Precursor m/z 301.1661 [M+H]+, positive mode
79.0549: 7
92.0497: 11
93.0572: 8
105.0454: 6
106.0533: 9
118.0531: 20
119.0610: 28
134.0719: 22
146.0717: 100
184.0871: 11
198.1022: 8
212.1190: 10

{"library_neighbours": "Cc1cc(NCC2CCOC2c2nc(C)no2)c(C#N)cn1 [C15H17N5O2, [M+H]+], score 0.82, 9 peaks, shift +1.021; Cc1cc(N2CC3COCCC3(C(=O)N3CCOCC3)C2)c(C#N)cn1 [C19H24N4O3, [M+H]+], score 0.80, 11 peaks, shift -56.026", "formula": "C16H20N4O2", "fragments": "146.0717 C8H8N3+, 134.0719 C7H8N3+, 119.0610 C7H7N2+, 118.0531 C7H6N2+, 92.0497 C6H6N+", "rdbe": "9", "smiles": "CNC(=O)C12CCOCC1CN(c1cc(C)ncc1C#N)C2", "instrument": "Bruker timsTOF Pro 2", "collision_energy": "60 eV", "ccs": "176.3"}
